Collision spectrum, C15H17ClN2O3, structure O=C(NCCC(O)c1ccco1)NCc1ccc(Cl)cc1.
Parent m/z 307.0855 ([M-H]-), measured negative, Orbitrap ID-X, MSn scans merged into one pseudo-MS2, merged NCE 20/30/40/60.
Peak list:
41.998	100	CNO-
44.014	36	CH2NO-
67.019	38	C4H3O-
72.045	37	C3H6NO-
109.029	34	C6H5O2-
135.995	17
138.011	17	C7H5ClN-
166.006	31	C8H5ClNO-
166.050	16	C8H8NO3-
183.032	87	C8H8ClN2O-
195.032	21	C9H8ClN2O-
